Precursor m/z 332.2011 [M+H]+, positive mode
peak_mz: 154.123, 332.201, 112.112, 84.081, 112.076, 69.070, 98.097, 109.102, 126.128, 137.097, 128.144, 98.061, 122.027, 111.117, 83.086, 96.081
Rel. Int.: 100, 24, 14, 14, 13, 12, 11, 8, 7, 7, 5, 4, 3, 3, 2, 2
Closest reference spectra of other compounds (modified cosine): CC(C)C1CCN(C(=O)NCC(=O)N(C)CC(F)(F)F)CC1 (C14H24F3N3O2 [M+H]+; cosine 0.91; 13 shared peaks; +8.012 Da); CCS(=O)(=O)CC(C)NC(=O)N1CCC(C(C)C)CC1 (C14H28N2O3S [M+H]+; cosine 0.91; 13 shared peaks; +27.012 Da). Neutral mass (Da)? 331.1930. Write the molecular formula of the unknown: C15H29N3O3S. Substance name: N-{[1-(ethanesulfonyl)azetidin-3-yl]methyl}-4,4-dimethylazepane-1-carboxamide. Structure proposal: CCS(=O)(=O)N1CC(CNC(=O)N2CCCC(C)(C)CC2)C1. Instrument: Bruker timsTOF Pro 2. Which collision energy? 40 eV. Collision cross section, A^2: 175.6.
